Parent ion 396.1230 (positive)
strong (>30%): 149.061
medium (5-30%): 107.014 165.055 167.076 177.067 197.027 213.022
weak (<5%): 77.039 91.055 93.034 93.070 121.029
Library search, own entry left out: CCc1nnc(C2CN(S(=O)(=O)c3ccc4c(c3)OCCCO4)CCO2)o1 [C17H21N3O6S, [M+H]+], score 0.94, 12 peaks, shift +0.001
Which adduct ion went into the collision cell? [M+H]+
Formula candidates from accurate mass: C17H21N3O6S (+1.6 ppm), C11H24Cl2FN5O5 (+4.7 ppm), C14H26Cl2F3N3S (-4.9 ppm), C23H14FN5O (-6.4 ppm); 149 CHNOPSFCl formulas within 10 ppm
Based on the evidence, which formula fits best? C17H21N3O6S
Product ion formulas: 213.022 C9H9O4S+, 197.027 C9H9O3S+, 149.061 C9H9O2+, 107.014 C6H3O2+, 93.034 C6H5O+
Which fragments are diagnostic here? 77.039 = phenyl
Annotated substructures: sulfonamide, benzene ring
Suggested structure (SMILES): Cc1noc(C2CCC(CNS(=O)(=O)c3ccc4c(c3)OCCCO4)O2)n1
Which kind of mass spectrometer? Bruker timsTOF Pro 2
Which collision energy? 40 eV
Collision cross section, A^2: 187.3
